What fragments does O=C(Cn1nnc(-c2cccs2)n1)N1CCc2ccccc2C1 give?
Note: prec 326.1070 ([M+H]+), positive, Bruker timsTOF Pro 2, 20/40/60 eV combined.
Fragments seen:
Strong (30-100%)	130.0655	132.0813	146.0967	174.0920
Medium (5-30%)	91.0544	105.0701	115.0546	117.0575	117.0699	119.0857	142.0654	160.0767	326.1072
Weak (0-5%)	103.0544	129.0698	144.0807	189.1033	283.0912
CCS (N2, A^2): 181.7
